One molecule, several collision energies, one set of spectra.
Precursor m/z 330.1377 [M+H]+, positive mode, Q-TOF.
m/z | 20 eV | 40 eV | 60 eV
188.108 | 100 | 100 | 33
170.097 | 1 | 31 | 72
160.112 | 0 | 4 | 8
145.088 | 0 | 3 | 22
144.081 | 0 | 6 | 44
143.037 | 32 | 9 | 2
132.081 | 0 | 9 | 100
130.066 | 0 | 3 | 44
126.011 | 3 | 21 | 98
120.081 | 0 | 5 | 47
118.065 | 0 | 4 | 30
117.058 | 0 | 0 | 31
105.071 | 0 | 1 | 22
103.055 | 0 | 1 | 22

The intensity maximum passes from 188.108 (C12H14NO+) at low energy to 132.081 (C9H10N+) at high energy.
{"fragments": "188.108 C12H14NO+, 170.097 C12H12N+, 145.088 C10H11N+, 144.081 C10H10N+, 143.037 C6H8ClN2+, 132.081 C9H10N+, 130.066 C9H8N+, 126.011 C6H5ClN+", "formula": "C18H20ClN3O", "smiles": "c1ccc(C(C)NCc2ccc(Cl)cn2)cc1N1CCCC1=O"}
